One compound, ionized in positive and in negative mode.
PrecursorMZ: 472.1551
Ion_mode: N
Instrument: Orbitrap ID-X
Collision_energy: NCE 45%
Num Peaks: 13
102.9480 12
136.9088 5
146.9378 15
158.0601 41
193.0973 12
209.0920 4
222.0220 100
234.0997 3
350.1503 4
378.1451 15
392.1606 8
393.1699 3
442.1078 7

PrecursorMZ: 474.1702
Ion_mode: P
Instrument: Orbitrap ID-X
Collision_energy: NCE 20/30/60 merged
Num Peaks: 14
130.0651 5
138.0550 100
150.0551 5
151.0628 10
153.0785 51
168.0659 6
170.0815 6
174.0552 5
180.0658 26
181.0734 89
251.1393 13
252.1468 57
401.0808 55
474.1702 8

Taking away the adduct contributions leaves 473.1624 from 472.1551 as [M-H]-, 473.1629 from 474.1702 as [M+H]+.
Q: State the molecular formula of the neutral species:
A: C23H27N3O6S
Q: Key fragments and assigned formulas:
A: from the [M+H]+ precursor, 401.0808 C19H17N2O6S+; 252.1468 C13H20N2O3+; 181.0734 C9H11NO3+; 180.0658 C9H10NO3+; 153.0785 C8H11NO2+
Q: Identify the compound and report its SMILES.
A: CCN(CC)C(=O)c1cc(NS(=O)(=O)c2ccc3[nH]c(=O)cc(C)c3c2)c(OC)c(OC)c1
